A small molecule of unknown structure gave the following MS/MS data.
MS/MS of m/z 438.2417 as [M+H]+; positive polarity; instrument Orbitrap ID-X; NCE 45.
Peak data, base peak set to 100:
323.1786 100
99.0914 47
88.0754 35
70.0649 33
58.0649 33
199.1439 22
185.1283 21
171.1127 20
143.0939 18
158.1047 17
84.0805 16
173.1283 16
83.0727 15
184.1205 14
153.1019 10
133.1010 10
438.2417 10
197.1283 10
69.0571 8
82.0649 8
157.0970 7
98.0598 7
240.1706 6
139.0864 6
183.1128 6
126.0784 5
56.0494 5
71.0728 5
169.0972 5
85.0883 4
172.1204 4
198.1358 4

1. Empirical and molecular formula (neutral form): C22H35N3O4S
2. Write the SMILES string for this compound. COCCN1CCC(N2CCCN(S(=O)(=O)c3c(C)c(C)cc(C)c3C)CC2)C1=O
3. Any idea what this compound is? 1-(2-METHOXYETHYL)-3-[4-(2,3,5,6-TETRAMETHYLBENZENESULFONYL)-1,4-DIAZEPAN-1-YL]PYRROLIDIN-2-ONE
